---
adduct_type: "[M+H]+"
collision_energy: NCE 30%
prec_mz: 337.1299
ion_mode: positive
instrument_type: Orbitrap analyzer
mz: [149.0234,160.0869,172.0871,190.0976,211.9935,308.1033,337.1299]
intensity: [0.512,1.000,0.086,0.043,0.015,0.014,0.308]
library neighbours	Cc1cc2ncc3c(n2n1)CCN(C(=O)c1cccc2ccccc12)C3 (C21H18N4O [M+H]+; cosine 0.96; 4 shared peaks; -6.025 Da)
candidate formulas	C10H18ClFN8O2 (+0.3 ppm), C18H16N4O3 (+1.1 ppm), C15H23ClF2N2S (-3.7 ppm), C14H24O7S (-4.9 ppm); 32 CHNOPSFCl formulas within 5 ppm
formula	C18H16N4O3
precursor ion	C18H17N4O3+
smiles	C1CN(C(=O)c2ccc3c(c2)OCO3)Cc2cnc3cc(C)nn3c21
